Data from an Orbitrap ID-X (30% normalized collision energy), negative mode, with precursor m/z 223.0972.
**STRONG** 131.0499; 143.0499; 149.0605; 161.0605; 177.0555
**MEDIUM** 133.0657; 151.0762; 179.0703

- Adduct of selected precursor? [M-H]-
- Monoisotopic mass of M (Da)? 224.1049
- Elemental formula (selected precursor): C12H15O4-
- Key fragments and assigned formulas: 177.0555 C10H9O3-, 161.0605 C10H9O2-, 149.0605 C9H9O2-, 143.0499 C10H7O-, 131.0499 C9H7O-
- The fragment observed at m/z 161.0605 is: C10H9O2-
- Neutral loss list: C3H6O2 (C3H6O2 (methyl acetate or propionic acid)) to 149.0605
- State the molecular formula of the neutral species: C12H16O4
- Calc. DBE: 5
- Based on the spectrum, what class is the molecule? Cinnamyl alcohols
- NP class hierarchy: Polyketides; Aromatic polyketides; Simple aromatic polyketides
- Functional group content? phenol, alcohol, benzene ring
- Structure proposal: CC(O)C(O)C=Cc1cccc(O)c1CO
- Name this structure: Sordariol
